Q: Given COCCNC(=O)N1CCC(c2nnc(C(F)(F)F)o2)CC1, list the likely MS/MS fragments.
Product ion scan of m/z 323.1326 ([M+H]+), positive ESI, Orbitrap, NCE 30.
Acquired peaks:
strong (>30%): 222.085 [C8H11F3N3O+] 291.106 [C11H14F3N4O2+] 266.075
medium (5-30%): 205.058 [C8H8F3N2O+] 248.064 [C9H9F3N3O2+] 323.132 [C12H18F3N4O3+]
weak (<5%): 109.076 [C6H9N2+]
